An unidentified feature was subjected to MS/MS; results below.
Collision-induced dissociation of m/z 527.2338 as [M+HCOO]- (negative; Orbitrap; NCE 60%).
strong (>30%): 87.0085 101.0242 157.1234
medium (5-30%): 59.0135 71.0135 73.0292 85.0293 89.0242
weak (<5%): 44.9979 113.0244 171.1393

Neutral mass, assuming [M+HCOO]-: 527.2338 - 44.9982 = 482.2356 Da.
We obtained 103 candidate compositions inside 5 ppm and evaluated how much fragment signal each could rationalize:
C27H40Cl2O3 +0.3 ppm, 100%
C34H30N2O -0.4 ppm, 100%
C21H38O12 -1.5 ppm, 100%
Candidate C21H38O12 preferred (-1.5 ppm, RDBE 3); candidates such as C27H40Cl2O3 achieve the same coverage only with more heteroatom kinds.
Product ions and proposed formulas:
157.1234 C9H17O2-, loss of C13H22O12; fatty acyl carboxylate 9:0
101.0242 C4H5O3-, loss of C18H34O11
89.0242 C3H5O3-, loss of C19H34O11
87.0085 C3H3O3-, loss of C19H36O11
73.0292 C3H5O2-, loss of C19H34O12
71.0135 C3H3O2-, loss of C19H36O12
59.0135 C2H3O2-, loss of C20H36O12; acetate or sugar cross-ring ion
For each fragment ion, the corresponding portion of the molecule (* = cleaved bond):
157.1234 *OC(=O)CCCCCC(C)C
Answer: C21H38O12, CC(C)CCCCCC(=O)OCC1OC(OC2OC(CO)C(O)C(O)C2O)C(O)C(O)C1O
